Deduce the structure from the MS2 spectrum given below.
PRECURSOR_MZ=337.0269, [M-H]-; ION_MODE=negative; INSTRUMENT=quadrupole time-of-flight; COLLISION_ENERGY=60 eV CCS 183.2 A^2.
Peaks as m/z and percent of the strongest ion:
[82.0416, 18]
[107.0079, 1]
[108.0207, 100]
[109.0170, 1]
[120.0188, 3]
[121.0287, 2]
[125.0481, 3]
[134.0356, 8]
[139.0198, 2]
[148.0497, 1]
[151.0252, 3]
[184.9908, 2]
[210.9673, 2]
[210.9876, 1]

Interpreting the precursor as [M-H]- gives M = 337.0269 + 1.0073, i.e. 338.0342 Da.
Mass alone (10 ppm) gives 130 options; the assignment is C14H12Cl2N4O2, error +1.3 ppm, RDBE 10.
Annotated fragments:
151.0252 C5H3N4O2-, loss of C9H8Cl2
134.0356 C6H4N3O-, loss of C8H7Cl2NO
108.0207 C4H2N3O-, loss of C10H9Cl2NO
82.0416 C3H4N3-, loss of C11H7Cl2NO2
Confirmed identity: 5-[2-(3,5-dichlorophenyl)cyclopropaneamido]-1H-pyrazole-3-carboxamide, C14H12Cl2N4O2, NC(=O)c1cc(NC(=O)C2CC2c2cc(Cl)cc(Cl)c2)[nH]n1
